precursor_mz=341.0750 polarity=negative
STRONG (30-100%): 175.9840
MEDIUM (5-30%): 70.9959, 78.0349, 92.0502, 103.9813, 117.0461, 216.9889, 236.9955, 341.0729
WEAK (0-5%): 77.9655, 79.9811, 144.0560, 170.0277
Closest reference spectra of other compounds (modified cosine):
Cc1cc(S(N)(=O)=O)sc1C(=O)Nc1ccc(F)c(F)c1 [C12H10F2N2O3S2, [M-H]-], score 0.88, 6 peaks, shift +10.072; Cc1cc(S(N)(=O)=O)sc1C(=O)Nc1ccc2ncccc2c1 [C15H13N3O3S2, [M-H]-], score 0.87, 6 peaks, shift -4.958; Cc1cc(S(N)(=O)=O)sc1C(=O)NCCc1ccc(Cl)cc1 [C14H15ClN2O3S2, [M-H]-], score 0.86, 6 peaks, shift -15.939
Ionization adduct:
[M-H]-
Which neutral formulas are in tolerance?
C13H18N4O3S2 (+0.7 ppm), C12H20ClFN2O4S (+1.9 ppm), C10H16F6N2O2S (-4.1 ppm); 52 CHNOPSFCl formulas within 5 ppm
What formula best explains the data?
C13H18N4O3S2
Double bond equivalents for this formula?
7
In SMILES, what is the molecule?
Cc1cc(S(N)(=O)=O)sc1C(=O)NCCCn1ccnc1C
MS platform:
Orbitrap ID-X
Which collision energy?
NCE 20/30/60 merged
